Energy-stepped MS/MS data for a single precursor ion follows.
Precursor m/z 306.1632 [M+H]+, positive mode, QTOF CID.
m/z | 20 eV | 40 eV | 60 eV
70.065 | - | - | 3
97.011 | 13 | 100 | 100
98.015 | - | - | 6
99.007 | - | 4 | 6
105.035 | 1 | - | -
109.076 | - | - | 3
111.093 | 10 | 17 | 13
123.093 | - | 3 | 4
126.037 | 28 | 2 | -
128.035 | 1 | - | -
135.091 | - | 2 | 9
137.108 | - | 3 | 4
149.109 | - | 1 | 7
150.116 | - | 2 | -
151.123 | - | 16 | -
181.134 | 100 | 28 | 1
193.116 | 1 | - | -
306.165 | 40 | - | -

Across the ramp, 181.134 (C10H17N2O+) is the base peak at the low end and 97.011 (C5H5S+) at the high end.
formula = C16H23N3OS
smiles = Cc1nn(C)c(C)c1C1OCCC1CNCc1ccsc1
